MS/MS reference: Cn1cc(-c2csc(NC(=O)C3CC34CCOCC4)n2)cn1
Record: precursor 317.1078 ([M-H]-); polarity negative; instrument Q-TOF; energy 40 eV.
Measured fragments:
mz,intensity,formula
179.083,100,
179.039,68,C7H7N4S-
178.032,35,C9H8NOS-
317.107,21,C15H17N4O2S-
149.072,6,
163.008,5,C6H3N4S-
150.013,5,C6H4N3S-
Collision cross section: 183.2
